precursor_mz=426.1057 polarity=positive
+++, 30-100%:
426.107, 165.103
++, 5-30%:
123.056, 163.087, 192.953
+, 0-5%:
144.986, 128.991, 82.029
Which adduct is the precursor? [M+H]+. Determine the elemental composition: C19H21ClFN3O3S. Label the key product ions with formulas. 192.953 C6H3ClFO2S+. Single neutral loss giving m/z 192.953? C13H19N3O. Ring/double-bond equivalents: 10. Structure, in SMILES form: O=S(=O)(c1ccc(Cl)cc1F)N1CCC(Oc2cccnc2N2CCCC2)C1. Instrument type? Bruker timsTOF Pro 2. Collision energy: 20/40/60 eV combined. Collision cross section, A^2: 191.6.
